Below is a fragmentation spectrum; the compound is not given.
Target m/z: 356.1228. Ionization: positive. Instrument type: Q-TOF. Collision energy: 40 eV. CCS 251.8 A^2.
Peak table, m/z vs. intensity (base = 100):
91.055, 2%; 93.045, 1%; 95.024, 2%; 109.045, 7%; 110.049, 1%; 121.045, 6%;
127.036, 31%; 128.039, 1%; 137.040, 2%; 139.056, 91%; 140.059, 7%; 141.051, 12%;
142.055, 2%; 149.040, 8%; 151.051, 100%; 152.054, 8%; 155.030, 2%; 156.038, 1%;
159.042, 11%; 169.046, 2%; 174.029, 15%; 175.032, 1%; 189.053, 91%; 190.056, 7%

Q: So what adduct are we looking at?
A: [M+H]+
Q: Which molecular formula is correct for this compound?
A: C16H16F3N3O3
Q: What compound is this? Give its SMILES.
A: COc1ccc(C(NC(=O)c2cc3n(n2)CCCO3)C(F)F)cc1F
Q: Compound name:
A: N-[2,2-difluoro-1-(3-fluoro-4-methoxyphenyl)ethyl]-5H,6H,7H-pyrazolo[3,2-b][1,3]oxazine-2-carboxamide
